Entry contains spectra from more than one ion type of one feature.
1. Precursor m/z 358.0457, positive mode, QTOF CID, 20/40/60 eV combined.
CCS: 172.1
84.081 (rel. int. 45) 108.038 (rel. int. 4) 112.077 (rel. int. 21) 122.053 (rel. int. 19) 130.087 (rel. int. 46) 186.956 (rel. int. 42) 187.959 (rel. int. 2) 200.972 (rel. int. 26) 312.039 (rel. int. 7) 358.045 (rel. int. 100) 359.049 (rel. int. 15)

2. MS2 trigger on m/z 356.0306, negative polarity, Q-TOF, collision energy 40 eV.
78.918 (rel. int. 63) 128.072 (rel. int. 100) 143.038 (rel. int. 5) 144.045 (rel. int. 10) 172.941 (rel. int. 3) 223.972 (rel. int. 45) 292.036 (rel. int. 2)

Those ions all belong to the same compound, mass 357.0384 from 358.0457 as [M+H]+, 357.0379 from 356.0306 as [M-H]-.
formula	C15H17BrFNO3
fragments	from the [M+H]+ precursor, 200.972 C8H7BrF+, 186.956 C7H5BrF+, 130.087 C6H12NO2+, 112.077 C6H10NO+, 84.081 C5H10N+
smiles	CC1(C(=O)O)CCN(C(=O)CCc2ccc(Br)cc2F)C1
